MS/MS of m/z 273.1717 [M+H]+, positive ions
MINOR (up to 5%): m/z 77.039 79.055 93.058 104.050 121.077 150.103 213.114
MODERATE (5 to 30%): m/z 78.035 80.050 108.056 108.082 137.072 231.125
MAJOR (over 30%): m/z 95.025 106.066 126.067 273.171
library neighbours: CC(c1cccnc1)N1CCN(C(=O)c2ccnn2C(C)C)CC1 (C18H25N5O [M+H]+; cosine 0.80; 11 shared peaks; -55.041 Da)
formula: C15H20N4O
smiles: c1(C(C)N(C)C(=O)c2ccnn2C(C)C)cccnc1
instrument: Bruker timsTOF Pro 2
collision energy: 20/40/60 eV combined
ccs: 169.9
